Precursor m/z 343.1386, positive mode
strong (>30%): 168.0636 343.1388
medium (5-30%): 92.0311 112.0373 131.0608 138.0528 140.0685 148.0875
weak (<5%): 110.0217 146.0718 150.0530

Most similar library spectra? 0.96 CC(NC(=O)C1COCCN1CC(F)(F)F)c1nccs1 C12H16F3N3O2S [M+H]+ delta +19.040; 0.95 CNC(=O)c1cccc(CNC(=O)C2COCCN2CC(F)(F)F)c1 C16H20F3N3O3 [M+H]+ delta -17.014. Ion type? [M+H]+. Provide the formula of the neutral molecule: C15H17F3N4O2. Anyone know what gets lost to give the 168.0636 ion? C9H9N3O. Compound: N-[(1H-1,3-benzodiazol-2-yl)methyl]-4-(2,2,2-trifluoroethyl)morpholine-3-carboxamide. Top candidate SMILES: C1COCC(C(=O)NCc2nc3ccccc3[nH]2)N1CC(F)(F)F. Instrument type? Bruker timsTOF Pro 2. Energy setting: 20/40/60 eV combined. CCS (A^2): 175.4.
